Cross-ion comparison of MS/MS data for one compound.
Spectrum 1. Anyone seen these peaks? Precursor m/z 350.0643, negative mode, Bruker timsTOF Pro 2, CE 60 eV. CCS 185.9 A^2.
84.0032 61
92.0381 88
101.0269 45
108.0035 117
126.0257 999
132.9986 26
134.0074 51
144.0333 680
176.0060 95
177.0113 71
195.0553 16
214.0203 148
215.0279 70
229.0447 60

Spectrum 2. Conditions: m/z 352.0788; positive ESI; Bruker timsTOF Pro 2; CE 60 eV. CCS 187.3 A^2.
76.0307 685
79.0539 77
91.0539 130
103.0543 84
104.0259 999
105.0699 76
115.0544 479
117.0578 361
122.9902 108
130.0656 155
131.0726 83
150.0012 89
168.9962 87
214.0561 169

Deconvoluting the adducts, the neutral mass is 351.0716 from 350.0643 as [M-H]-; 351.0715 from 352.0788 as [M+H]+.
Composition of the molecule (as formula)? C15H17N3O3S2
Main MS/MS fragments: from the [M+H]+ precursor, 168.9962 C7H5O3S+, 150.0012 C7H4NOS+, 122.9902 C6H3OS+, 79.0539 C6H7+, 76.0307 C6H4+
Structural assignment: Cc1nc(NC(=O)c2cccc(S(=O)(=O)NC3CC3)c2)sc1C
